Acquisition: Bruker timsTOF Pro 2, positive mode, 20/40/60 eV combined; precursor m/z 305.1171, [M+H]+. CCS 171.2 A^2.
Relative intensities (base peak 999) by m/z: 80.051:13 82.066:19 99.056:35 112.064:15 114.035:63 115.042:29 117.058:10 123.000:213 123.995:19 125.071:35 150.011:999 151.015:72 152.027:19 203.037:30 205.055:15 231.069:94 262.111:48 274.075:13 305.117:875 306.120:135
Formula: C15H17ClN4O
Groups: tertiary amine, nitrile, urea, benzene ring, piperidine, aryl chloride
Smiles: CN1C(=O)NC2CN(Cc3ccc(Cl)cc3C#N)CCC21
